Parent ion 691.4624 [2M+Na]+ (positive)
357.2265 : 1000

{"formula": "C18H30N4O2", "fragments": "357.2265 C18H30N4NaO2+", "instrument": "Bruker timsTOF Pro 2", "collision_energy": "40 eV", "ccs": "264.4"}
